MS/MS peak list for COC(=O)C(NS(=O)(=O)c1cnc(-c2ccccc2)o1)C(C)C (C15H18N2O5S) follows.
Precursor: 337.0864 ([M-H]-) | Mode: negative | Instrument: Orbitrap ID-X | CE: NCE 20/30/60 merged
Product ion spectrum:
> mass_to_charge 41.0028; height 0.043; assignment C2HO-
> mass_to_charge 63.9622; height 0.031; assignment O2S-
> mass_to_charge 64.9698; height 0.041; assignment HO2S-
> mass_to_charge 116.0499; height 0.050; assignment C8H6N-
> mass_to_charge 117.0341; height 0.040
> mass_to_charge 118.9929; height 0.038
> mass_to_charge 143.0605; height 0.044
> mass_to_charge 144.0449; height 0.565; assignment C9H6NO-
> mass_to_charge 158.0481; height 0.085
> mass_to_charge 160.0397; height 0.034
> mass_to_charge 175.0507; height 0.039
> mass_to_charge 208.0068; height 0.201; assignment C9H6NO3S-
> mass_to_charge 273.1238; height 0.058
> mass_to_charge 277.0648; height 0.303; assignment C13H13N2O3S-
> mass_to_charge 337.0865; height 1.000; assignment C15H17N2O5S-
